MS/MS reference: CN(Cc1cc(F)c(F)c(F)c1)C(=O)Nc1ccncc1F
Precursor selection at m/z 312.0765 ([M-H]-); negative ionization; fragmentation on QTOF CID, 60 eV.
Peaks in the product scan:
[76.019,2% | 89.015,3% | 90.999,19% | 96.026,3% | 111.005,100% | 111.037,5% | 131.011,29%]
Ion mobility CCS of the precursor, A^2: 165.6
